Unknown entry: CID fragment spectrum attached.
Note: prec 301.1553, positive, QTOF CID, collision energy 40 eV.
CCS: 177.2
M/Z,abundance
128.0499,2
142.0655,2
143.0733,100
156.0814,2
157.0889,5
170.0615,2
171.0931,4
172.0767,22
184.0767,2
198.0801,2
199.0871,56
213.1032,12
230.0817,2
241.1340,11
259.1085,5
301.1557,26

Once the [M+H]+ adduct is accounted for, M = 301.1553 - 1.0073 = 300.1480 Da.
Mass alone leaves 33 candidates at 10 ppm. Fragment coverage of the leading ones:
C17H20N2O3 +2.1 ppm, 100%
C11H21N6O2P +5.5 ppm, 85%
C8H25N6O2PS -5.7 ppm, 60%
C10H17FN8O2 +7.2 ppm, 95%
C17H20N2O3 (+2.1 ppm, RDBE 9) gives the best fit to the product ions.
Fragment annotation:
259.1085 C14H15N2O3+, loss of propene (C3H6)
241.1340 C15H17N2O+, loss of C2H4O2
213.1032 C13H13N2O+, loss of C4H8O2
199.0871 C12H11N2O+, loss of C5H10O2
172.0767 C11H10NO+, loss of C6H11NO2
171.0931 C11H11N2+, loss of C6H10O3
143.0733 C10H9N+, loss of C7H12NO3
Structural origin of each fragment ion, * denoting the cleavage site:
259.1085 *N(CC(=O)OC)C(=O)c1ccc2nc(C)ccc2c1
241.1340 *CN(CCC)C(=O)c1ccc2nc(C)ccc2c1
172.0767 *C(=O)c1ccc2nc(C)ccc2c1
143.0733 *c1ccc2nc(C)ccc2c1
Conclusion: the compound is CCCN(CC(=O)OC)C(=O)c1ccc2nc(C)ccc2c1, formula C17H20N2O3.
